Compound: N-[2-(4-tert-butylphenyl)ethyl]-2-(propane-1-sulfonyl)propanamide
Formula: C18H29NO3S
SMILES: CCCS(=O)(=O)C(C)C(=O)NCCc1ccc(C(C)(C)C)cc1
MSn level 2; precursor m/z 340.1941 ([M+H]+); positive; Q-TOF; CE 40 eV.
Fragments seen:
77.0386 4
79.0543 5
86.0602 12
103.0547 6
104.0627 31
105.0704 100
119.0858 3
122.0970 4
131.0863 7
133.1020 3
145.1019 35
146.1086 19
148.1128 4
160.1255 4
161.1330 26
177.1153 3
